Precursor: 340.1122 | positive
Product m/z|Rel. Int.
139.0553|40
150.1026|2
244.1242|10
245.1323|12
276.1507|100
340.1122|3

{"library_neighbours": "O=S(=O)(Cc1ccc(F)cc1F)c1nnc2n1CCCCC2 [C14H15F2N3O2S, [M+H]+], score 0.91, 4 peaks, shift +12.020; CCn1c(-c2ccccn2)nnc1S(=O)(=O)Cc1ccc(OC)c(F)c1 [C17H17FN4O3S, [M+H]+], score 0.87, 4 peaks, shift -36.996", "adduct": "[M+H]+", "candidate_formulas": "C15H18FN3O3S (-1.1 ppm), C10H21N5O4S2 (+4.2 ppm), C13H18ClN7S (+4.8 ppm); 38 CHNOPSFCl formulas within 5 ppm", "formula": "C15H18FN3O3S", "fragments": "139.0553 C8H8FO+", "smiles": "COc1ccc(CS(=O)(=O)c2nnc3n2CCCCC3)cc1F", "instrument": "Orbitrap ID-X", "collision_energy": "NCE 20"}
